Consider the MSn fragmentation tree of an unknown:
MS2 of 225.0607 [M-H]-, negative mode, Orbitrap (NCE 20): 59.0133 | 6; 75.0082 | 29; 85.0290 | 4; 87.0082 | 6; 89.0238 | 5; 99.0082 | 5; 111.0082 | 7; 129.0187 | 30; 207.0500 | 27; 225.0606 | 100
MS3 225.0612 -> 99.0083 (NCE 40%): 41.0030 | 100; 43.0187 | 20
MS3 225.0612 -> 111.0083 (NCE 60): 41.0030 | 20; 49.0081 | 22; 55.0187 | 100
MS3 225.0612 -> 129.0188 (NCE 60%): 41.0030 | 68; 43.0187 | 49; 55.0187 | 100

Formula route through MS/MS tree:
C7H13O8- -(C3H10O5)-> C4H3O3-
C7H13O8- -(C2H10O5)-> C5H3O3-
C7H13O8- -(C2H8O4)-> C5H5O4-
Question: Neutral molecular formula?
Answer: C7H14O8
Question: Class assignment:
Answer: Carbohydrates and carbohydrate conjugates
Question: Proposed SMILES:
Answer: O=C(O)C(O)C(O)C(O)C(O)C(O)CO
Question: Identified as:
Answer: Glucoheptonic acid
